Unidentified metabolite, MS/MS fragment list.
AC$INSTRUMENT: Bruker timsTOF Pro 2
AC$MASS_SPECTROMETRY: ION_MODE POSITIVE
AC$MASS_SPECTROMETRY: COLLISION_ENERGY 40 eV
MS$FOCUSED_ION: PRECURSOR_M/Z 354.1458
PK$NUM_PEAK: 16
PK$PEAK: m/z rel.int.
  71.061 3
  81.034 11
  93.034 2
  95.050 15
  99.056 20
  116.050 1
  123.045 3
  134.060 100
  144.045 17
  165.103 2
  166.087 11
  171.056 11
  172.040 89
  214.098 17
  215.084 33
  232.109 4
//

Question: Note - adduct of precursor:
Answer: [M+H]+
Question: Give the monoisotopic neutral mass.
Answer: 353.1376
Question: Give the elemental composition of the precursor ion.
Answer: C19H20N3O4+
Question: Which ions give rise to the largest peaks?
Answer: 214.098 C12H12N3O+; 172.040 C10H6NO2+; 144.045 C9H6NO+; 134.060 C8H8NO+; 99.056 C4H7N2O+
Question: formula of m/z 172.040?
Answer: C10H6NO2+
Question: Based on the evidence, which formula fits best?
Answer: C19H19N3O4
Question: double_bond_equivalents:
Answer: 12
Question: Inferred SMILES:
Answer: O=C1NCCN(C(=O)CCc2ccoc2)C1Cc1nc2ccccc2o1
Question: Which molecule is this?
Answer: 3-[(1,3-benzoxazol-2-yl)methyl]-4-[3-(furan-3-yl)propanoyl]piperazin-2-one
